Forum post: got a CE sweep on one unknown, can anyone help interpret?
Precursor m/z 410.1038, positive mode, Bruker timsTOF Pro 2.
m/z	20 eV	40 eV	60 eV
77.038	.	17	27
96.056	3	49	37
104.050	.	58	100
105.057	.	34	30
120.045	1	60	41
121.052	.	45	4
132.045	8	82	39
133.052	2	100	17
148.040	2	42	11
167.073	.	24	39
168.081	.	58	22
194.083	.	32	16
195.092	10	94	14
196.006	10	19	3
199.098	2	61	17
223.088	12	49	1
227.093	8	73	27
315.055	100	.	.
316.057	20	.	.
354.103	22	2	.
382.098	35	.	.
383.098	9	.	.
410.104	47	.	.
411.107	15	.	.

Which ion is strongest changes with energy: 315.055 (C14H11N4O3S+) at the low end, 104.050 (C7H6N+) at the high end.
Which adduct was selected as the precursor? [M+H]+
Write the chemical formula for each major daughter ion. 315.055 C14H11N4O3S+, 196.006 C8H6NO3S+, 132.045 C8H6NO+, 120.045 C7H6NO+, 105.057 C7H7N+, 104.050 C7H6N+, 96.056 C4H6N3+, 77.038 C6H5+
Give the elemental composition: C18H15N7O3S
Compound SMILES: O=C(Cn1nnc2ccccc21)Nc1ccc(S(=O)(=O)Nc2ncccn2)cc1
